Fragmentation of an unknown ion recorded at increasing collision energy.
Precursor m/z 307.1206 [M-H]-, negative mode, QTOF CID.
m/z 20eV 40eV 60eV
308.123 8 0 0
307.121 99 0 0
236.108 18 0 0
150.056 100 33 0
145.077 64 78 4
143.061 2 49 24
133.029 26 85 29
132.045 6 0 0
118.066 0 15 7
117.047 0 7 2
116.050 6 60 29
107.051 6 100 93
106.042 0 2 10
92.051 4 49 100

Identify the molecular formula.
C17H16N4O2
Molecular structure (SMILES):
O=C(Cc1ccccc1O)NCc1cn(-c2ccccc2)nn1
Proposed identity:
2-(2-hydroxyphenyl)-N-[(1-phenyl-1H-1,2,3-triazol-4-yl)methyl]acetamide
